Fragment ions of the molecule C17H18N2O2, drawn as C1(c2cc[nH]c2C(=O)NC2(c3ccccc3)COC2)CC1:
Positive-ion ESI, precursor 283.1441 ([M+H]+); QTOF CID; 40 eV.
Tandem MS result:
150.091 = 30
134.061 = 78
133.079 = 20
133.065 = 117
132.082 = 91
123.056 = 28
120.081 = 53
117.058 = 41
115.055 = 139
108.081 = 26
106.066 = 999
106.030 = 23
105.070 = 253
105.045 = 64
103.055 = 190
91.055 = 251
80.050 = 46
79.055 = 419
78.035 = 20
77.040 = 234
